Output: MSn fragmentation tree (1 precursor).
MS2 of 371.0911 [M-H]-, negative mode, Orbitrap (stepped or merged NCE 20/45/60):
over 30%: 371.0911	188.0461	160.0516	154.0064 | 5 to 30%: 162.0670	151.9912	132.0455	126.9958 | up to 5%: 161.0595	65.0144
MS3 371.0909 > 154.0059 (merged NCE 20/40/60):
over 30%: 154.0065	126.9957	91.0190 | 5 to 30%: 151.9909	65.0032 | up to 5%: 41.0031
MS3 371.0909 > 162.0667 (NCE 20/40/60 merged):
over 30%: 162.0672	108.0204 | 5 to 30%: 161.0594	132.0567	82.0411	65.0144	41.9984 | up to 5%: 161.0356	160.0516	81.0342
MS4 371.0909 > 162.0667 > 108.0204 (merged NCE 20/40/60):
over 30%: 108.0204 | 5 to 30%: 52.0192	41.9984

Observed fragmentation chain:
C18H16ClN4O3- -(C11H11N3O2)-> C7H5ClNO-
C18H16ClN4O3- -(C10H8ClNO2)-> C8H8N3O- -(C4H6)-> C4H2N3O-
Empirical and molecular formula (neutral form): C18H17ClN4O3. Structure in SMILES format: c12cc[nH]n1c(=O)c(CC(=O)NC1CCOc3c(Cl)cccc31)c(C)n2.
